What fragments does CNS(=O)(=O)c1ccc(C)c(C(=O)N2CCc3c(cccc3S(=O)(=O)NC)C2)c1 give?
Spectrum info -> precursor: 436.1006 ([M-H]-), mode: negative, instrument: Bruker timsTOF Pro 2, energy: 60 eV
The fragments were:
weak | 196.044 [C9H10NO2S-], 163.088
medium | 227.048 [C9H11N2O3S-], 120.081 [C8H10N-], 118.067 [C8H8N-], 120.084, 145.053, 130.065 [C9H8N-], 120.046, 130.044, 223.053
strong | 93.997 [CH4NO2S-], 184.044 [C8H10NO2S-]
Ion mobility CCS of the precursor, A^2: 203.6
